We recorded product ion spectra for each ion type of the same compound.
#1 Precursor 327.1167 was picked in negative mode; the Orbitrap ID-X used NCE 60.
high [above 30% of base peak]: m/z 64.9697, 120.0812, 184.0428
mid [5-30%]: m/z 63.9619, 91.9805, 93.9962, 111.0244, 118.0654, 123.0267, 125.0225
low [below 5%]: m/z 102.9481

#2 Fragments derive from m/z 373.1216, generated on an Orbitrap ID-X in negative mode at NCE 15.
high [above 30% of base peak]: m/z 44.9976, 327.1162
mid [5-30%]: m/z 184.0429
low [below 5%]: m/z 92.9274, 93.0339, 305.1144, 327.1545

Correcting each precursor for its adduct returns 328.1240 from 327.1167 as [M-H]-; 328.1234 from 373.1216 as [M+HCOO]-.
What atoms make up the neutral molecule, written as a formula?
C18H20N2O2S
Label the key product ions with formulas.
from the [M-H]- precursor, 184.0428 C8H10NO2S-, 118.0654 C8H8N-, 93.9962 CH4NO2S-, 64.9697 HO2S-, 63.9619 O2S-
Best-matching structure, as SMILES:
c1cc(S(=O)(=O)N(C)CCc2c[nH]c3ccccc23)ccc1C
